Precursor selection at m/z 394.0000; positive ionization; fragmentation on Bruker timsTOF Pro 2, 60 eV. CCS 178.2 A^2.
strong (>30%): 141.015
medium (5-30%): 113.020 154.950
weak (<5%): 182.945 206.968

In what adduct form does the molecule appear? [M+H]+
Formula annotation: C16H10BrF2N3O2
Q: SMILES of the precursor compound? O=C(NCc1noc(-c2cccc(Br)c2)n1)c1c(F)cccc1F
